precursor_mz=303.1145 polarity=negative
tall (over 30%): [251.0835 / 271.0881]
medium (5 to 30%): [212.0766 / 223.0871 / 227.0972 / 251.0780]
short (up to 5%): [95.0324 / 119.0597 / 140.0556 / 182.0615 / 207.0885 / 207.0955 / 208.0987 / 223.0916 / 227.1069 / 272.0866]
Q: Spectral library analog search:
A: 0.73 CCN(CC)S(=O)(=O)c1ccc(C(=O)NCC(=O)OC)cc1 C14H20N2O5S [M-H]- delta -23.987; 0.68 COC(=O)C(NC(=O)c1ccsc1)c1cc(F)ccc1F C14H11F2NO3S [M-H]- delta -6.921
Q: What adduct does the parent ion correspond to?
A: [M-H]-
Q: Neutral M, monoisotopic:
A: 304.1223
Q: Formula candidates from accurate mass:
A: C14H19F3N2S (-1.1 ppm), C16H17FN2O3 (-1.8 ppm), C19H16N2O2 (+2.0 ppm), C14H16F4N2O (+6.2 ppm); 42 CHNOPSFCl formulas within 10 ppm
Q: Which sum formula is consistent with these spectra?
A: C16H17FN2O3
Q: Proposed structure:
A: COC(=O)C(NC(=O)c1[nH]c(C)cc1C)c1ccccc1F
Q: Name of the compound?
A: methyl 2-[(3,5-dimethyl-1H-pyrrol-2-yl)formamido]-2-(2-fluorophenyl)acetate
Q: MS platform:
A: Bruker timsTOF Pro 2
Q: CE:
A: 20 eV
Q: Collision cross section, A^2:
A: 183.4
